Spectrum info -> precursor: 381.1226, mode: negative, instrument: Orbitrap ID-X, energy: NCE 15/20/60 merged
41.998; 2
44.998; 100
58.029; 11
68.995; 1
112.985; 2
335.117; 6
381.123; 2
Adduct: [M+HCOO]-
Candidate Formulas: C17H21ClN2O3 (+1.0 ppm), C15H17FN4O4 (+3.0 ppm), C15H26ClO4P (-3.9 ppm); 32 CHNOPSFCl formulas within 5 ppm
Formula: C17H21ClN2O3
Neutral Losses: CH2O2 (formic acid from the adduct) to 335.117
Groups: amide; benzene ring; morpholine; aryl chloride
Smiles: CC(=O)NC(CC(=O)N1CCOCC12CC2)c1ccc(Cl)cc1
